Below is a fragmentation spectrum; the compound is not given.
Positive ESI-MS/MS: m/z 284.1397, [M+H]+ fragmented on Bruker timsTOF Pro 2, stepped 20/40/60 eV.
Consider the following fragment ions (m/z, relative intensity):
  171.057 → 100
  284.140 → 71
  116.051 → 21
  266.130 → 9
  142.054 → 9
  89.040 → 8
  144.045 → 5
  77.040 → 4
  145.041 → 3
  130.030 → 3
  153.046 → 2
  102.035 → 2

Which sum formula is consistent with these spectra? C16H17N3O2
Please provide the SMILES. O=C(c1ccnn1-c1ccccc1)N1CC(O)C2(CC2)C1
